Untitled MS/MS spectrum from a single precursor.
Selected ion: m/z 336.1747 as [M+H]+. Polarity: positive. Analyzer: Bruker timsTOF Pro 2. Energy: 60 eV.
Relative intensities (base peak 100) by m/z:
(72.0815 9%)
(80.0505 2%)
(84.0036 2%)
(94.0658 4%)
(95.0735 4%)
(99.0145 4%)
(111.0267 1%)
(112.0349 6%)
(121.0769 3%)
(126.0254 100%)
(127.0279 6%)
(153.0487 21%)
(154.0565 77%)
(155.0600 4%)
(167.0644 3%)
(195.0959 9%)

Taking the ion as [M+H]+, the neutral mass is 336.1747 - 1.0073 = 335.1674 Da.
Formula: C17H25N3O2S, +2.0 ppm, RDBE 7 (one of 36 candidates at 10 ppm).
Observed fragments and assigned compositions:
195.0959 C10H15N2S+, loss of C7H11NO2
154.0565 C7H10N2S+, loss of C10H16NO2
153.0487 C7H9N2S+, loss of C10H17NO2
99.0145 C4H5NS+, loss of C13H21N2O2
95.0735 C6H9N+, loss of C11H17N2O2S
94.0658 C6H8N+, loss of C11H18N2O2S
72.0815 C4H10N+, loss of C13H16N2O2S; valine immonium
Solution: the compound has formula C17H25N3O2S and SMILES C=CCN(C(=O)C(NC(C)=O)C(C)C)c1nc2c(s1)CCCC2.
Exact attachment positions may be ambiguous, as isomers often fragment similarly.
